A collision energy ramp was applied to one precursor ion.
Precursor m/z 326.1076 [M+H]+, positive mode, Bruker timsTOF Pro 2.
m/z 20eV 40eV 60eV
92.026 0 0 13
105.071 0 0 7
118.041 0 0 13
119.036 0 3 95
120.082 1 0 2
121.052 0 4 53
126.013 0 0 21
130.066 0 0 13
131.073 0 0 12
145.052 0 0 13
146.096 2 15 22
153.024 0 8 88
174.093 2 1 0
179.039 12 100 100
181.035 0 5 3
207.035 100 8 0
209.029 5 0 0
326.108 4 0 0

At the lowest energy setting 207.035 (C8H7N4OS+) is the base peak; at the highest, 179.039 (C7H7N4S+) is.
FRAGMENTS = 207.035 C8H7N4OS+; 179.039 C7H7N4S+; 153.024 C5H5N4S+; 146.096 C10H12N+; 131.073 C9H9N+; 130.066 C9H8N+; 121.052 C5H5N4+; 119.036 C5H3N4+
FORMULA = C16H15N5OS
SMILES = CC(Sc1ncnc2[nH]cnc12)C(=O)N1CCc2ccccc21
